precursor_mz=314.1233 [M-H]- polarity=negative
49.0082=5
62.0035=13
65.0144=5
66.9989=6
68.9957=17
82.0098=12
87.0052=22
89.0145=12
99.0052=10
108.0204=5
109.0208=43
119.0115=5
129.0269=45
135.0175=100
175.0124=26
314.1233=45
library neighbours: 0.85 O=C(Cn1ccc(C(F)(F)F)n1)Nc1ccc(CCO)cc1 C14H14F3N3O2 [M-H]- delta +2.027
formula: C13H16F3N5O
rdbe: 7
smiles: CCCCn1nccc1NC(=O)Cn1ccc(C(F)(F)F)n1
instrument: Orbitrap ID-X, MSn scans merged into one pseudo-MS2
collision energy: NCE 20/40/45/60 merged
